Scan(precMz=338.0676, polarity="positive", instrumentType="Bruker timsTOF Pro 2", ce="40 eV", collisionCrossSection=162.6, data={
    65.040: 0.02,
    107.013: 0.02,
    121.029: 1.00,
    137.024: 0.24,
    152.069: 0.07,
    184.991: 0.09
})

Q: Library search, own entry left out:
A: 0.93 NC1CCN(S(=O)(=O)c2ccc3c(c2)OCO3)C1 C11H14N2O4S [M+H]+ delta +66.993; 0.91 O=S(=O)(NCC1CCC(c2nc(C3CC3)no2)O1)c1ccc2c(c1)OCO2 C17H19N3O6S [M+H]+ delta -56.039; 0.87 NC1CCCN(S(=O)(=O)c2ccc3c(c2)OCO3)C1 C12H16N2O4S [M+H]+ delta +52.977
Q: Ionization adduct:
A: [M+H]+
Q: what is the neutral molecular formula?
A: C13H14F3NO4S
Q: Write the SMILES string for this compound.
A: O=S(=O)(c1ccc2c(c1)OCO2)N1CCCC(C(F)(F)F)C1
